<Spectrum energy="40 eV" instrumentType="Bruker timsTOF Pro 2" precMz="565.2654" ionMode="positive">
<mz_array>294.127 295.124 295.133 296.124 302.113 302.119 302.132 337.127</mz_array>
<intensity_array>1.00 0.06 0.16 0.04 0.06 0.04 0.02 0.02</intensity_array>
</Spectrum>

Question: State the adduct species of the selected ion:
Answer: [2M+Na]+
Question: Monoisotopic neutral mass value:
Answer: 271.1384
Question: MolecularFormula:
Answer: C14H19F2NO2
Question: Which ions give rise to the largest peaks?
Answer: 294.127 C14H19F2NNaO2+
Question: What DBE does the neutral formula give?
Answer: 5
